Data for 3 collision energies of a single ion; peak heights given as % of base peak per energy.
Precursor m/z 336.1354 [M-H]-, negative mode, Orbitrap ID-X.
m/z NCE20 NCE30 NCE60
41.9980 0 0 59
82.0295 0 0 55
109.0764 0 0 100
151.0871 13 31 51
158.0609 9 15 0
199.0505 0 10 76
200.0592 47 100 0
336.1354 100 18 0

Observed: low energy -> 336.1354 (C19H18N3O3-) base peak; high energy -> 109.0764 (C6H9N2-) base peak.
Chemical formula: C19H19N3O3
Annotated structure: CCC(=NNC(=O)c1c(-c2ccccc2)noc1C)c1ccc(C)o1
